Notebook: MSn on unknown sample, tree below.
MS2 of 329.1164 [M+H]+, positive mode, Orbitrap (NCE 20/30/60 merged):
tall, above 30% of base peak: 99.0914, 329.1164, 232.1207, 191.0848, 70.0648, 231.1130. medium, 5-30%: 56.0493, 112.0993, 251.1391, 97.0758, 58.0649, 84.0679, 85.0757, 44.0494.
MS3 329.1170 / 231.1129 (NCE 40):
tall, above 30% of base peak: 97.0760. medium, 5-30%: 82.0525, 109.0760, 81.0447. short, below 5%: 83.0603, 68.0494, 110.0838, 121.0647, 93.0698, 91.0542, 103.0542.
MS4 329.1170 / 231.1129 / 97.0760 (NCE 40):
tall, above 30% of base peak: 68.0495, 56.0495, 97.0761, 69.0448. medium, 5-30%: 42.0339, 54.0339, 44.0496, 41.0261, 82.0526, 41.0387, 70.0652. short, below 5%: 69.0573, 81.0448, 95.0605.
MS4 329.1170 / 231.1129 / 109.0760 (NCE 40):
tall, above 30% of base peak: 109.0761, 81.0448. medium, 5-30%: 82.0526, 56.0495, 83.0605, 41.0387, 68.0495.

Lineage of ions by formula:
C14H21N2O5S+, minus CH6O3S gives C13H15N2O2+, minus C8H6O2 gives C5H9N2+
C14H21N2O5S+, minus CH6O3S gives C13H15N2O2+, minus C7H6O2 gives C6H9N2+
formula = C14H20N2O5S
smiles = CS(=O)(=O)N1CCN(CCOc2cccc(C(=O)O)c2)CC1
